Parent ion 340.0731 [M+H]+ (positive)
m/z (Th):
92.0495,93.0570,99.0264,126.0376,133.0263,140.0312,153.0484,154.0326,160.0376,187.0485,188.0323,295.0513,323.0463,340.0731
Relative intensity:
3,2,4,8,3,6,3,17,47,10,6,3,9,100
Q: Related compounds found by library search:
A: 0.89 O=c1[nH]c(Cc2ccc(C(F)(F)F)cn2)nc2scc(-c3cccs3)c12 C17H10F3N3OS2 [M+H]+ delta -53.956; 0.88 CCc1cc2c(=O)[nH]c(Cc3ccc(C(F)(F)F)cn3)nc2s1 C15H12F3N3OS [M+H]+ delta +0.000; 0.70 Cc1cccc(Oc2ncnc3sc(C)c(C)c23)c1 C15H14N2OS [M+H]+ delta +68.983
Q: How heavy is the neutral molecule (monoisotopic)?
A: 339.0653
Q: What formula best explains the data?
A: C15H12F3N3OS
Q: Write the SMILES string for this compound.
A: Cc1sc2nc(Cc3ccc(C(F)(F)F)cn3)[nH]c(=O)c2c1C
Q: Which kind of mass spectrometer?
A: Bruker timsTOF Pro 2
Q: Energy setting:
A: 20/40/60 eV combined
Q: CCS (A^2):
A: 171.7
